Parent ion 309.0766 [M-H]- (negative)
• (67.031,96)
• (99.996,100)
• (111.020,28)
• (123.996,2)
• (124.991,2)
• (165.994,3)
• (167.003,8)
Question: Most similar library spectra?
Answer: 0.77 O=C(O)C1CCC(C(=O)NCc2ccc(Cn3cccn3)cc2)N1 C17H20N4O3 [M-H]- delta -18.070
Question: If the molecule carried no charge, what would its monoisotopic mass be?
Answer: 310.0833
Question: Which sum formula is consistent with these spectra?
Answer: C13H15ClN4O3
Question: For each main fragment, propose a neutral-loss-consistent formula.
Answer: 111.020 C4H3N2O2-; 99.996 C4H3ClN-; 67.031 C3H3N2-
Question: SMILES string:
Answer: CCn1cc(Cl)cc1C(=O)NCCn1cnc(C(=O)O)c1
Question: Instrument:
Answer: Bruker timsTOF Pro 2
Question: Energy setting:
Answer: 60 eV
Question: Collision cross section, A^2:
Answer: 172.7
